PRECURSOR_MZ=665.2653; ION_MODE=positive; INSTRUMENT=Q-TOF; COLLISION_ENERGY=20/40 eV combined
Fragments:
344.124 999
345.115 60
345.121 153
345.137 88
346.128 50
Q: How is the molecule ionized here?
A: [2M+Na]+
Q: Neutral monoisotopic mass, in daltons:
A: 321.1376
Q: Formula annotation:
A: C17H20FNO4
Q: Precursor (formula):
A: C34H40F2N2NaO8+
